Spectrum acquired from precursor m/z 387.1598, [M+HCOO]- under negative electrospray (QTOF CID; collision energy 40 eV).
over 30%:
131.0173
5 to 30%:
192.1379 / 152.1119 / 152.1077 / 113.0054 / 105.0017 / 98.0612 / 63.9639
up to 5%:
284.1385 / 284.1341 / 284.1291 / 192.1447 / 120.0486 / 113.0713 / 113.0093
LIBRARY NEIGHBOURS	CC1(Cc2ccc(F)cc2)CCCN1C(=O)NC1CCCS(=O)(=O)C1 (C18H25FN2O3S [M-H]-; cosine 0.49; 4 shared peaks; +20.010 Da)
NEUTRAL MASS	342.1613
CANDIDATE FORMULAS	C16H26N2O4S (+0.8 ppm), C15H31ClO4S (-4.6 ppm), C17H27FN2S2 (+4.8 ppm), C11H24F2N6O2S (-9.8 ppm); 54 CHNOPSFCl formulas within 10 ppm
FORMULA	C16H26N2O4S
RDBE	5
SMILES	S1(=O)(=O)CCN(C(=O)CC2CC3CCC2C3)C(CC(=O)NC)C1
